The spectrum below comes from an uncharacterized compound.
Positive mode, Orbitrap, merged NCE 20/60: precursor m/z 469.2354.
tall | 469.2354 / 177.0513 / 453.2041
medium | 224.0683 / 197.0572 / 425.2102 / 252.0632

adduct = [M+H]+
neutral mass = 468.2274
precursor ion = C27H29N6O2+
formula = C27H28N6O2
rdbe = 17
groups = methoxy; tertiary amine; aniline nitrogen; benzene ring; piperazine; imidazole
smiles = COc1ccc(-c2nc3ccc(-c4nc5ccc(N6CCN(C)CC6)cc5[nH]4)cc3[nH]2)cc1OC
